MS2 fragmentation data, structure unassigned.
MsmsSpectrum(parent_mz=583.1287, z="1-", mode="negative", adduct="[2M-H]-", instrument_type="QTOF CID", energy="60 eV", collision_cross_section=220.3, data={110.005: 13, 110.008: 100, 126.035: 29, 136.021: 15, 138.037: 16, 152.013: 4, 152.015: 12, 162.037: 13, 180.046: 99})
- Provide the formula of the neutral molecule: C14H13FN2O2S
- Enter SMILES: O=C(CCSc1ccccn1)Nc1cc(F)ccc1O
